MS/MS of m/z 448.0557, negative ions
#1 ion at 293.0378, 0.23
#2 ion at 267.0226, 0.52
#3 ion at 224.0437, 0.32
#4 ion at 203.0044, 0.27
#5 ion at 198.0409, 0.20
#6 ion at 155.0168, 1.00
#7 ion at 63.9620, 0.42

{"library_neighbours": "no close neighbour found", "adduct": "[M-H]-", "formula": "C18H13F6N3O2S", "smiles": "Cc1ccc(S(=O)(=O)Nc2ccc(-n3nc(C(F)(F)F)cc3C(F)(F)F)cc2)cc1", "name": "Pyr10", "instrument": "Orbitrap ID-X", "collision_energy": "60% (normalized)"}
